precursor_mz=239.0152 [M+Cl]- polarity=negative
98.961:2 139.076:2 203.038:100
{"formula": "C8H12O4S", "precursor_ion": "C8H12ClO4S-", "rdbe": "3", "smiles": "O=C(O)C12CCC(C1)S(=O)(=O)CC2", "instrument": "Orbitrap ID-X", "collision_energy": "NCE 20"}
